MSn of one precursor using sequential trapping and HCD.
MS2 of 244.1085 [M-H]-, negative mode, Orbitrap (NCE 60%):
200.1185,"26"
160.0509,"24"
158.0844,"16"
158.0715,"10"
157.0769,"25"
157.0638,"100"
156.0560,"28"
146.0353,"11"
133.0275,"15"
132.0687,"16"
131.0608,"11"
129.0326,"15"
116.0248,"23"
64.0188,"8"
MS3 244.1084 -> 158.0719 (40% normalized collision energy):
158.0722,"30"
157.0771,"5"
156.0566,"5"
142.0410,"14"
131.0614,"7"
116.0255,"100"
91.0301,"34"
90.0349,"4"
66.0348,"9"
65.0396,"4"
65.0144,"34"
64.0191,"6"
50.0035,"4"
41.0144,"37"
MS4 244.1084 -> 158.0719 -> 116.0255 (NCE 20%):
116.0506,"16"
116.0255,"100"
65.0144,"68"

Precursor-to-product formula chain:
C13H14N3O2- -(C4H6O2)-> C9H8N3- -(C3H6)-> C6H2N3-
What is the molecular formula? C13H15N3O2
Can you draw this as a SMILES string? CC(C)n1ncc2c(C(=O)O)cc(C3CC3)nc21
